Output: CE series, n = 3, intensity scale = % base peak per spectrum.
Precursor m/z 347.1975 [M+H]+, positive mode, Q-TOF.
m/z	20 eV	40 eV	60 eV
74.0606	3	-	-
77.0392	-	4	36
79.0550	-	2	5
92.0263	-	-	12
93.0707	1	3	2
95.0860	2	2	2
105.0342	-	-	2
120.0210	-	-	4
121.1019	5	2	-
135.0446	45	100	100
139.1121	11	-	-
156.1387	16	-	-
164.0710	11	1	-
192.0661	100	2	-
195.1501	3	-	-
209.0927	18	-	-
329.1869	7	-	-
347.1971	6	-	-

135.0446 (C8H7O2+) becomes the base peak at high energy, while 192.0661 (C10H10NO3+) holds that role at low energy.
FRAGMENTS: 209.0927 C10H13N2O3+; 192.0661 C10H10NO3+; 164.0710 C9H10NO2+; 156.1387 C9H18NO+; 139.1121 C9H15O+; 135.0446 C8H7O2+; 92.0263 C6H4O+; 77.0392 C6H5+
FORMULA: C19H26N2O4
SMILES: O=C(CNC(=O)c1ccccc1OC)NC1CCOC2(CCCC2)C1
NAME: 2-[(2-methoxyphenyl)formamido]-N-{6-oxaspiro[4.5]decan-9-yl}acetamide
